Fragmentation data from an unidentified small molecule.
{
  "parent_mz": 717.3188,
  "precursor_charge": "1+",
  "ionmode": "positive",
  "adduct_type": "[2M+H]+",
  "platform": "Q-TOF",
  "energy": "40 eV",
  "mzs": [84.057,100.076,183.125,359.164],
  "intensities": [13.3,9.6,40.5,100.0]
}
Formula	C17H19FN6O2
Smiles	COC1CC(c2nncn2C)N(C(=O)NCc2ccc(C#N)c(F)c2)C1
